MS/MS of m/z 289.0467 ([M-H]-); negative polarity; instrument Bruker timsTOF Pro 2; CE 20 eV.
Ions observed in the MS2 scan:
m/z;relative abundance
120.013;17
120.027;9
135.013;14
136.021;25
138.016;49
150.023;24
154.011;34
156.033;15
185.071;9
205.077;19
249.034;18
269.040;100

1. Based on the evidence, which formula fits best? C11H12F2N2O3S
2. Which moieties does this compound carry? alcohol; nitrile; sulfonamide; benzene ring; aryl fluoride
3. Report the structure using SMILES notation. CCC(CO)NS(=O)(=O)c1c(F)cc(C#N)cc1F
